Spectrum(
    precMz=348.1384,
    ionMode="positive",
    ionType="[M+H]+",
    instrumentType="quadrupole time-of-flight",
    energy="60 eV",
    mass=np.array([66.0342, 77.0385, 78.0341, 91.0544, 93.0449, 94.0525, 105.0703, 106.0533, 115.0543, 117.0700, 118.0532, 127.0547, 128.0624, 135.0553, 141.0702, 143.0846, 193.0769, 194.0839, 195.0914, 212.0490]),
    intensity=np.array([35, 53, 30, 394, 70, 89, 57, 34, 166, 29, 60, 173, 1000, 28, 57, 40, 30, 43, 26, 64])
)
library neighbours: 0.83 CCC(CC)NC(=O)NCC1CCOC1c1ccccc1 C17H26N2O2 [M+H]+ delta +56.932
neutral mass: 347.1304
formula: C17H21N3O3S
fragments: 128.0624 C10H8+; 127.0547 C10H7+; 91.0544 C7H7+
rdbe: 9
smiles: CNS(=O)(=O)c1ccc(NCC2(c3ccccc3)CC(O)C2)nc1
